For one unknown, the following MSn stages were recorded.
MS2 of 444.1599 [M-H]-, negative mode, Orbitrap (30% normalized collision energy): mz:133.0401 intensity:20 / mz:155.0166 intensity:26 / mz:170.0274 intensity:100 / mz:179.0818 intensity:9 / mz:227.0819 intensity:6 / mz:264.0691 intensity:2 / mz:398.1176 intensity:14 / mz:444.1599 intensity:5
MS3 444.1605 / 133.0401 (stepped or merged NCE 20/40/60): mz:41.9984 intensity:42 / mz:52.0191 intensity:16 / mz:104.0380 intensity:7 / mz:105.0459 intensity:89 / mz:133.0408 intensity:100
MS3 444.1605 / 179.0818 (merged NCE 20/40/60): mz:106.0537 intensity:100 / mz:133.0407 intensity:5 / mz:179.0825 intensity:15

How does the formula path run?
C22H26N3O5S-, minus C15H21NO4S gives C7H5N2O-
C22H26N3O5S-, minus C13H15NO3S gives C9H11N2O2-
Formula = C22H27N3O5S
Smiles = O(CC)C(=O)Nc1ccc(NC(=O)C2CCN(S(=O)(=O)c3ccc(C)cc3)CC2)cc1
